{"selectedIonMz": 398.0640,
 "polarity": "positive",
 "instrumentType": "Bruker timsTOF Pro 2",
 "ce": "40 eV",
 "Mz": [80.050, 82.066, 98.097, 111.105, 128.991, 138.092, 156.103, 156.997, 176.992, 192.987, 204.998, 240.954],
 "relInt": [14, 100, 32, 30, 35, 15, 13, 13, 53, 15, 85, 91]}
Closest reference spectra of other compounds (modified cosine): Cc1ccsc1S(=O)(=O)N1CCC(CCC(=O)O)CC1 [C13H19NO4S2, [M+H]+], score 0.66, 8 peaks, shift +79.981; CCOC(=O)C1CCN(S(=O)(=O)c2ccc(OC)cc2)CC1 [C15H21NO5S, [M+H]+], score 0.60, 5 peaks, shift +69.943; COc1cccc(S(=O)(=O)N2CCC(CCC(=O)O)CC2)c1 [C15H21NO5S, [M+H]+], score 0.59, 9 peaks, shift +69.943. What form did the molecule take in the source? [M+H]+. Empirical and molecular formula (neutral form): C15H18ClF2NO5S. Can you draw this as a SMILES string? O=C(O)CCC1CCN(S(=O)(=O)c2ccc(OC(F)F)c(Cl)c2)CC1.
